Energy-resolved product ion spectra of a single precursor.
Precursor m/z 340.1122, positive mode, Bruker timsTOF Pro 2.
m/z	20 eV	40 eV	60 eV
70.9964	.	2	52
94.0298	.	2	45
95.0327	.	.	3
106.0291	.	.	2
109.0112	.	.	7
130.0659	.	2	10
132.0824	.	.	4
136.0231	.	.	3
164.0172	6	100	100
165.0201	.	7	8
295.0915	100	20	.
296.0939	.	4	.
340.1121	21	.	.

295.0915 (C17H15N2OS+) dominates at low energy and 164.0172 (C8H6NOS+) at high energy.
adduct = [M+H]+
fragments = 295.0915 C17H15N2OS+, 164.0172 C8H6NOS+, 130.0659 C9H8N+, 94.0298 C5H4NO+
formula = C18H17N3O2S
name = 2-{[2-(furan-3-yl)-1,3-thiazol-4-yl]methyl}-1,2,3,4-tetrahydroisoquinoline-1-carboxamide
smiles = NC(=O)C1c2ccccc2CCN1Cc1csc(-c2ccoc2)n1
